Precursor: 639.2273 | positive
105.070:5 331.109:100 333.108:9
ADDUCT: [2M+Na]+
FORMULA: C15H20N2O3S
PRECURSOR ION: C30H40N4NaO6S2+
FRAGMENTS: 105.070 C8H9+
GROUPS: sulfone, benzene ring
SMILES: Cc1ccccc1CS(=O)(=O)Cc1noc(C(C)(C)C)n1
INSTRUMENT: Bruker timsTOF Pro 2
COLLISION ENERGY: 20/40/60 eV combined
CCS: 246.9
